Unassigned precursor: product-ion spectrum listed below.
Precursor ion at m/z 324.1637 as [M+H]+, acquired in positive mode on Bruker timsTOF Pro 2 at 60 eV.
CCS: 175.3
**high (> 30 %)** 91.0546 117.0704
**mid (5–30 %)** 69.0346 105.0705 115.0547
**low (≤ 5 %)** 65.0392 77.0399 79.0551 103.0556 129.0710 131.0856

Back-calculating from [M+H]+, 324.1637 - 1.0073 yields a neutral mass of 323.1564 Da.
formula_candidates=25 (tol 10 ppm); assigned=C17H25NO3S; error=+2.8 ppm; rdbe=6
Which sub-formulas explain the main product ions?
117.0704 C9H9+, loss of C8H17NO3S
115.0547 C9H7+, loss of C8H19NO3S
105.0705 C8H9+, loss of C9H17NO3S
91.0546 C7H7+, loss of C10H19NO3S; benzyl/tropylium
69.0346 C4H5O+, loss of C13H21NO2S
Give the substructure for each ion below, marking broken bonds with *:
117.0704 *CC(*)Cc1ccccc1
115.0547 *CC(*)Cc1ccccc1
105.0705 *C(*)Cc1ccccc1
91.0546 *Cc1ccccc1
Record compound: 1-(3-benzyl-2-methylpyrrolidin-1-yl)-3-methanesulfonyl-2-methylpropan-1-one [C17H25NO3S] CC(CS(C)(=O)=O)C(=O)N1CCC(Cc2ccccc2)C1C
